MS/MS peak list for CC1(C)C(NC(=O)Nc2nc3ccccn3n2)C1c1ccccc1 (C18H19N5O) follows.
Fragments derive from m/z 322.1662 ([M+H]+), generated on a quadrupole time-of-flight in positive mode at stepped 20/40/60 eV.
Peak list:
91.0549 (26, C7H7+), 117.0709 (11, C9H9+), 135.0677 (13, C6H7N4+), 145.1024 (26, C11H13+), 161.0470 (100, C7H5N4O+), 162.1290 (22, C11H16N+), 178.0736 (14, C7H8N5O+), 190.0735 (17, C8H8N5O+)
